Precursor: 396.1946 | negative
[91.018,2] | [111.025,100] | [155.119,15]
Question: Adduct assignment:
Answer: [M+HCOO]-
Question: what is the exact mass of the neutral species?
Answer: 351.1958
Question: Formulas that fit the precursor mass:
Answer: C18H26FN3O3 (+1.6 ppm), C15H31Cl2N5 (+2.1 ppm), C13H30ClN7S (-2.3 ppm), C17H31ClFNO3 (-3.6 ppm); 33 CHNOPSFCl formulas within 10 ppm
Question: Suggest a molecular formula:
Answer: C18H26FN3O3
Question: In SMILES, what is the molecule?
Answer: CCNC(=O)C1CCCN(C(=O)NC(C)COc2ccc(F)cc2)C1
Question: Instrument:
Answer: Bruker timsTOF Pro 2
Question: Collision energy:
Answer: 40 eV
Question: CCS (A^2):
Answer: 196.1
